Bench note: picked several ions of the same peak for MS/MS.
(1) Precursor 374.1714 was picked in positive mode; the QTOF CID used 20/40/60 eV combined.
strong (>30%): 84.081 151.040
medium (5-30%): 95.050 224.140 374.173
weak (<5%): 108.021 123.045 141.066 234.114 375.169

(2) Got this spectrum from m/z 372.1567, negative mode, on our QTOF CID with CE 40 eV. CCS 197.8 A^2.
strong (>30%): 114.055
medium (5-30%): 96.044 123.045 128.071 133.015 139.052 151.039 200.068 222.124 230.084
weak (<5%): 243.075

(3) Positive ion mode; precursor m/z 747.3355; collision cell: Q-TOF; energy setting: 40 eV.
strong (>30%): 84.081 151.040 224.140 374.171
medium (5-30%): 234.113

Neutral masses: 373.1641 from 374.1714 as [M+H]+; 373.1640 from 372.1567 as [M-H]-; 373.1641 from 747.3355 as [2M+H]+.
Formula: C19H23N3O5
Fragments: from the [2M+H]+ precursor, 374.171 C19H24N3O5+, 234.113 C13H16NO3+, 224.140 C11H18N3O2+, 151.040 C8H7O3+, 84.081 C5H10N+
Smiles: COc1ccc(C(=O)N2CCCCC2c2nnc(C3CCCO3)o2)c(O)c1
